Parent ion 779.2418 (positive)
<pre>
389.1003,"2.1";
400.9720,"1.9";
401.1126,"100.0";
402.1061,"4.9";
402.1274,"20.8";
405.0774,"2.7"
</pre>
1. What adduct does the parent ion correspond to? [2M+Na]+
2. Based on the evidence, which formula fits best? C18H22N2O5S
3. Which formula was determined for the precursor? C36H44N4NaO10S2+
4. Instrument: Bruker timsTOF Pro 2
5. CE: 60 eV
6. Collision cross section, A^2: 268.7
